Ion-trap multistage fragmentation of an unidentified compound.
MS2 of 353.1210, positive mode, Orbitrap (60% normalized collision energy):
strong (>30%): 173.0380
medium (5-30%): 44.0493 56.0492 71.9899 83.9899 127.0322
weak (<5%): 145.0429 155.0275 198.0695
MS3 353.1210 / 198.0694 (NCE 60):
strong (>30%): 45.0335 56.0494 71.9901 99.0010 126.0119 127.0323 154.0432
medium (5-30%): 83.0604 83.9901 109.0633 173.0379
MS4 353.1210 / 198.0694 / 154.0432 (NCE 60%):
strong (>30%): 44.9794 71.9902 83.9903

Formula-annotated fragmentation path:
C14H21N6OS2+, minus C6H9N3S gives C8H12N3OS+, minus C2H4O gives C6H8N3S+
Q: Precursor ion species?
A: [M+H]+
Q: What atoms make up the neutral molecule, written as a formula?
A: C14H20N6OS2
Q: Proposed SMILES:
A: CCNc1nc(C(=O)N2CCN(c3nc(CC)ns3)CC2)cs1
